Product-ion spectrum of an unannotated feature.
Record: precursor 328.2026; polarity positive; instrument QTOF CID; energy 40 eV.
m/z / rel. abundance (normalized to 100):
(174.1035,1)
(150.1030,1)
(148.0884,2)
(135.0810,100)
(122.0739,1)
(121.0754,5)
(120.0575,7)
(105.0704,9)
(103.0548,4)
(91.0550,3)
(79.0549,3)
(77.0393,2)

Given [M+H]+, one obtains M = 328.2026 - 1.0073 = 327.1953 Da.
Taking C19H25N3O2 from the 27 candidates at 10 ppm (+2.0 ppm error, RDBE 9).
Product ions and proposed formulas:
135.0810 C9H11O+, loss of C10H15N3O
121.0754 C7H9N2+, loss of C12H17NO2
120.0575 C6H6N3+, loss of C13H20O2
105.0704 C8H9+, loss of C11H17N3O2
103.0548 C8H7+, loss of C11H19N3O2
Best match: 1-(3-{[(3-methoxy-4-methylphenyl)methyl]amino}pyridin-2-yl)piperidin-4-ol (C19H25N3O2), SMILES C1CN(c2ncccc2NCc2ccc(C)c(OC)c2)CCC1O
